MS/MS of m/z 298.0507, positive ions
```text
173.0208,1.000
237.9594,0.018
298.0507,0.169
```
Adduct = [M+H-H2O]+
Formula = C14H12F3NO2S
Fragments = 173.0208 C8H4F3O+
Groups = amide, alcohol, benzene ring, thiophene, trifluoromethyl
Smiles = O=C(NCC(O)c1cccs1)c1cccc(C(F)(F)F)c1
Instrument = Orbitrap ID-X
Collision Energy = 20% (normalized)
